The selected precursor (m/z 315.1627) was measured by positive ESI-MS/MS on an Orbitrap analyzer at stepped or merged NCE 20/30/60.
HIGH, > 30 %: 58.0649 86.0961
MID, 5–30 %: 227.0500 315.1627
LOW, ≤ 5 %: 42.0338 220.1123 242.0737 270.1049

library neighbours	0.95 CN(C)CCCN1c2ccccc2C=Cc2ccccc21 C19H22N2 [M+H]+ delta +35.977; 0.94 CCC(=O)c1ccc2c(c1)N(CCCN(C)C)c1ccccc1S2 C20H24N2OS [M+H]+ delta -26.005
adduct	[M+H]+
formula	C19H23ClN2
precursor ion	C19H24ClN2+
fragments	227.0500 C14H10ClN+, 86.0961 C5H12N+, 58.0649 C3H8N+
diagnostic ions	58.0649 = dimethyliminium
smiles	CN(C)CCCN1c2ccccc2CCc2ccc(Cl)cc21
name	clomipramine
